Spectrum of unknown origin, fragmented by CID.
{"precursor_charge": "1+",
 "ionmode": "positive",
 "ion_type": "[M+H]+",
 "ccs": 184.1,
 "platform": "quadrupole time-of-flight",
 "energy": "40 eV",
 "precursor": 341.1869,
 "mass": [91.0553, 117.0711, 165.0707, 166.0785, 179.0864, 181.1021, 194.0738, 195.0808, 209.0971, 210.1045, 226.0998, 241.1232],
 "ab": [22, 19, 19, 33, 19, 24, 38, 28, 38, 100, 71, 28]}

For [M+H]+ the neutral molecule weighs 341.1869 - 1.0073 = 340.1796.
10 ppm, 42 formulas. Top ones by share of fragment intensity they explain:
C20H24N2O3 +2.7 ppm, 100%
C12H28N4O5S +4.7 ppm, 91%
C13H21FN8O2 +7.3 ppm, 96%
C25H24O -9.1 ppm, 78%
Chosen: C20H24N2O3. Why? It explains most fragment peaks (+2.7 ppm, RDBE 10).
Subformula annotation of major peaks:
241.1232 C16H17O2+, loss of C4H8N2O
226.0998 C15H14O2+, loss of C5H11N2O
210.1045 C15H14O+, loss of C5H11N2O2
209.0971 C15H13O+, loss of C5H12N2O2
195.0808 C14H11O+, loss of C6H14N2O2
The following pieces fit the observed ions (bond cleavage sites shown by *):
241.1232 *C(Cc1ccc(OC)c(OC)c1)c1ccccc1
What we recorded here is N-[2-(3,4-dimethoxyphenyl)-1-phenylethyl]azetidine-1-carboxamide, with formula C20H24N2O3 and SMILES c1cc(CC(NC(=O)N2CCC2)c2ccccc2)cc(OC)c1OC.
